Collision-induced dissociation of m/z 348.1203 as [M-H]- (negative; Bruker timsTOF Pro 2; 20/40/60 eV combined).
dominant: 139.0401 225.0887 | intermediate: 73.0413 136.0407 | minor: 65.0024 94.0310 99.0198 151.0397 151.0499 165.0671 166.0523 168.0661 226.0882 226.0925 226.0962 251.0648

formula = C16H19N3O6
name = methyl 5-{[2-({[(furan-2-yl)methyl]carbamoyl}amino)acetamido]methyl}-2-methylfuran-3-carboxylate
smiles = COC(=O)c1cc(CNC(=O)CNC(=O)NCc2ccco2)oc1C
